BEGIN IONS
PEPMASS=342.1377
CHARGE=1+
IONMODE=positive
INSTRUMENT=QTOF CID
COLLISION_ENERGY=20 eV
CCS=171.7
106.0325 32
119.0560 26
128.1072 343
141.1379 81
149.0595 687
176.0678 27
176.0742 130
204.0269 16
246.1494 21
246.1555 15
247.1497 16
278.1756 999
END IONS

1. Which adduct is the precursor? [M+H]+
2. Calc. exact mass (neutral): 341.1297
3. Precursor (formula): C16H24NO5S+
4. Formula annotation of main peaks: 176.0742 C7H14NO2S+; 149.0595 C9H9O2+; 128.1072 C7H14NO+
5. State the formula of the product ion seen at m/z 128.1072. C7H14NO+
6. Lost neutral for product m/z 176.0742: C9H10O3
7. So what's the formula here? C16H23NO5S
8. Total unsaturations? 6
9. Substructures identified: ester; methoxy; sulfonamide; benzene ring
10. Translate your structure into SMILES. CCN(CC1CCCO1)S(=O)(=O)Cc1cccc(C(=O)OC)c1
